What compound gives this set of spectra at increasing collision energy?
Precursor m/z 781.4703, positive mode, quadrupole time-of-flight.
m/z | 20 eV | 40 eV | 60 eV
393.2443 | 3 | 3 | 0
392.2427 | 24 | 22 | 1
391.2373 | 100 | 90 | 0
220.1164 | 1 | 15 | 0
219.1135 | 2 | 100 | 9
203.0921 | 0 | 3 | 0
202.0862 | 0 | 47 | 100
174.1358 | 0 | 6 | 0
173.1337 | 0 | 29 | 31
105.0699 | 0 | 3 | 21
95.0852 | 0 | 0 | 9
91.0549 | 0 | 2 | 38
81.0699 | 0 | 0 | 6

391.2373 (C25H31N2O2+) dominates at low energy and 202.0862 (C12H12NO2+) at high energy.
{"adduct": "[2M+H]+", "formula": "C25H30N2O2", "smiles": "O=C(NC(c1ccccc1)C1CCCCC1)c1cccc(CN2CCCC2=O)c1"}
